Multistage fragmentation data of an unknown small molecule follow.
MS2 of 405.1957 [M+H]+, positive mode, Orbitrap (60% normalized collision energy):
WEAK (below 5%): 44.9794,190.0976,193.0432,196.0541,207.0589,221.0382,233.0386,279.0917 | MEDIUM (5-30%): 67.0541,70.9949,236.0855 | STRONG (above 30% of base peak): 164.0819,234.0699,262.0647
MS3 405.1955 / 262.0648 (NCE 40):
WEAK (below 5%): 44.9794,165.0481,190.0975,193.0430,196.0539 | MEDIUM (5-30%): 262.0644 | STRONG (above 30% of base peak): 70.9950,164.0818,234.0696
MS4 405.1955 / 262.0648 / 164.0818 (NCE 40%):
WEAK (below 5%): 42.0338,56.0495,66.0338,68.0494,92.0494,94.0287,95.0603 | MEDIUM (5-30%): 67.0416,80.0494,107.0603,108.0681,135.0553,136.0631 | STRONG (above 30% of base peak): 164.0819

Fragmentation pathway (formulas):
C20H29N4O3S+, minus C8H17NO gives C12H12N3O2S+
Q: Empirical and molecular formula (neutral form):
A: C20H28N4O3S
Q: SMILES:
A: Cc1nc(-c2c(C)c(C)nn(C)c2=O)sc1C(=O)NCC(O)C1CCCCC1
